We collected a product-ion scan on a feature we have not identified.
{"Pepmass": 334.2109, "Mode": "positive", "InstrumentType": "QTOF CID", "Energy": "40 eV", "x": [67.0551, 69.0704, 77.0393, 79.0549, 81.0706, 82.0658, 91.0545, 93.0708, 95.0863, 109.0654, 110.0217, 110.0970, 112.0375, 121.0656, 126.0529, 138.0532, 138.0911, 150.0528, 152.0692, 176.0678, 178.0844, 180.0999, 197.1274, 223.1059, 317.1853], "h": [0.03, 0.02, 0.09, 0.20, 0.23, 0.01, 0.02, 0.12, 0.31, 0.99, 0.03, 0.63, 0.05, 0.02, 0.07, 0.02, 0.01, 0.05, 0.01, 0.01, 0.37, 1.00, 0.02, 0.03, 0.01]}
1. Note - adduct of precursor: [M+H]+
2. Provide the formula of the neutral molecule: C16H26F3N3O
3. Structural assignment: O=C(NCC1CCN(CC(F)(F)F)CC1)C1NCC12CCCC2
